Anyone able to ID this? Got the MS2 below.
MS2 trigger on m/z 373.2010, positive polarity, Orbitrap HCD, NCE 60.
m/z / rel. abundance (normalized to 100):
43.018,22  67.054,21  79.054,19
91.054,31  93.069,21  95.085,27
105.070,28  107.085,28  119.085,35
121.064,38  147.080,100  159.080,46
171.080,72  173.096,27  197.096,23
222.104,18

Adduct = [M+H]+
Formula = C22H28O5
Groups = ketone, alcohol, steroid-type tetracycle
Smiles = CC1CC2C3CCC4=CC(=O)C=CC4(C)C3C(=O)CC2(C)C1(O)C(=O)CO
Name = meprednisone
